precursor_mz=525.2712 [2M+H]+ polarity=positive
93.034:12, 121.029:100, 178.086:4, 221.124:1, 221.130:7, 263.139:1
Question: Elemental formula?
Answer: C14H18N2O3
Question: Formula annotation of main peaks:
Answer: 221.130 C12H17N2O2+, 178.086 C10H12NO2+, 121.029 C7H5O2+, 93.034 C6H5O+
Question: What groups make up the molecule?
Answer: amide; phenol; benzene ring
Question: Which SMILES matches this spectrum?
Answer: CC(=O)N1CCCN(C(=O)c2cccc(O)c2)CC1
Question: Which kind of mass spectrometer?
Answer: Bruker timsTOF Pro 2
Question: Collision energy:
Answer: 60 eV
Question: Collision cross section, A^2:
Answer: 213.1
